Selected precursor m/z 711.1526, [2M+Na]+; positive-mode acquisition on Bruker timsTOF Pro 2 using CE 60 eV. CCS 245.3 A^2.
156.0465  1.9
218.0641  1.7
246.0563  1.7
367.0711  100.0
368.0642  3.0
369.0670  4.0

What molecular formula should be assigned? C15H15F3N2O2S. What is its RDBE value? 8.
